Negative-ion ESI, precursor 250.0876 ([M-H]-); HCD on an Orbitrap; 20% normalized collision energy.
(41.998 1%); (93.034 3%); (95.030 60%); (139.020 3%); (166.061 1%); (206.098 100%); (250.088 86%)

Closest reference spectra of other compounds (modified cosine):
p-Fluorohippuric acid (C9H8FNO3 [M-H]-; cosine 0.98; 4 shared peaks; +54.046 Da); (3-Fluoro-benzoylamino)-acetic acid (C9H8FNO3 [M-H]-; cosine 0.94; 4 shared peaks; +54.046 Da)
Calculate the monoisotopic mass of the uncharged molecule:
251.0958
Formula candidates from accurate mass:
C8H15ClFN5O (-0.2 ppm), C16H13NO2 (+1.0 ppm), C6H11F2N7O2 (+2.6 ppm), C13H14FNO3 (-3.6 ppm), C11H14ClN5 (+4.4 ppm); 11 CHNOPSFCl formulas within 5 ppm
Empirical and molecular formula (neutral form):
C13H14FNO3
For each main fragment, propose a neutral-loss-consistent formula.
206.098 C12H13FNO-; 95.030 C6H4F-
Which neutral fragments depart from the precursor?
CO2 (carbon dioxide) to 206.098
Assigned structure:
O=C(O)C1CCCN(C(=O)c2ccccc2F)C1
